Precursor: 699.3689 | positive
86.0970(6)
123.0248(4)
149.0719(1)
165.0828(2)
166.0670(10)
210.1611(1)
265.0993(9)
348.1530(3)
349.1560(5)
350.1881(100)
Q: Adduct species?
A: [2M+H]+
Q: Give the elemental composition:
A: C18H24FN3O3
Q: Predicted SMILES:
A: CC(C)CN1CC(C(=O)NCCNC(=O)c2ccccc2F)CC1=O
Q: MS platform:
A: Bruker timsTOF Pro 2
Q: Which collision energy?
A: stepped 20/40/60 eV
Q: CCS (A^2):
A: 249.8
